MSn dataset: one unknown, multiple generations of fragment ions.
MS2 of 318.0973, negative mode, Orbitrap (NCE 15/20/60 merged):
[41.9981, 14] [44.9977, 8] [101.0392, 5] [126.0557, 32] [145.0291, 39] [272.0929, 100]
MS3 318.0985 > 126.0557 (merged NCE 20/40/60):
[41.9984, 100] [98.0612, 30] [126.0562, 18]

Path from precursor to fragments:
C16H16NO6- -(C10H8O4)-> C6H8NO2-
Question: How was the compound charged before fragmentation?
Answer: [M+HCOO]-
Question: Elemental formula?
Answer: C15H15NO4
Question: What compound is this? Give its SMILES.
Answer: O=C(NCC1(O)CCC1)c1cc(=O)c2ccccc2o1
